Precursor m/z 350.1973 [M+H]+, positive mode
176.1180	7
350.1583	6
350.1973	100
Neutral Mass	349.1903
Formula	C20H23N5O
Fragments	176.1180 C10H14N3+
Smiles	CN(C)c1ncc2c(n1)CCC(NC(=O)Cn1ccc3ccccc31)C2
Instrument	Orbitrap ID-X
Collision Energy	20% (normalized)
